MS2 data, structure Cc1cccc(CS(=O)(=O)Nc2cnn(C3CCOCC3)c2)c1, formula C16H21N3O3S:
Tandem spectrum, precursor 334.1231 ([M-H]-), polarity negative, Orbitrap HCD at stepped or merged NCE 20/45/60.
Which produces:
334.1222:100 = C16H20N3O3S- / 63.9620:90 = O2S- / 229.0522:14 = C8H11N3O3S- / 61.9702:12 = NOS- / 79.9569:5 = O3S-
